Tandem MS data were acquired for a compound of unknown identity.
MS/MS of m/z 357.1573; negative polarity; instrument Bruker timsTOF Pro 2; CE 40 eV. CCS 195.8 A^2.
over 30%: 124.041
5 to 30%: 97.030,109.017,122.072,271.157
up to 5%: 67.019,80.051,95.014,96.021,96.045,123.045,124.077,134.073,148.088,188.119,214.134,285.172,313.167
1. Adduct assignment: [M-H]-
2. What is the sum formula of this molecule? C18H22N4O4
3. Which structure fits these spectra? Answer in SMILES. Cc1cc(N2CCC(N(C)C(=O)c3ccc(C(=O)O)o3)CC2)nc(C)n1
4. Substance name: 5-{[1-(2,6-dimethylpyrimidin-4-yl)piperidin-4-yl](methyl)carbamoyl}furan-2-carboxylic acid
